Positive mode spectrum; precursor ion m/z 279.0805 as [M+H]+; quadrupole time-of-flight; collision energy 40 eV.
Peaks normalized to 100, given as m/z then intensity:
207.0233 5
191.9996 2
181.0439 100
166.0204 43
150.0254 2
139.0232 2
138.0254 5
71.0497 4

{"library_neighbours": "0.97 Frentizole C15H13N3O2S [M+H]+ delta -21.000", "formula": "C13H14N2O3S", "precursor_ion": "C13H15N2O3S+", "fragments": "207.0233 C9H7N2O2S+; 181.0439 C8H9N2OS+; 166.0204 C7H6N2OS+; 138.0254 C6H6N2S+; 71.0497 C4H7O+", "groups": "amide; methoxy; benzene ring; thiazole", "smiles": "c1(NC(=O)C2CCCO2)nc2ccc(OC)cc2s1", "name": "N-(6-methoxy-1,3-benzothiazol-2-yl)oxolane-2-carboxamide"}
